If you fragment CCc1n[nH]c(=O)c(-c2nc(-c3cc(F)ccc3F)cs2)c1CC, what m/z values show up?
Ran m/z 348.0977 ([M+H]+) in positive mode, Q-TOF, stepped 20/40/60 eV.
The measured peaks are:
127.036 25
170.000 7
171.007 5
178.098 9
248.034 32
261.031 5
332.067 4 C16H12F2N3OS+
348.098 100 C17H16F2N3OS+
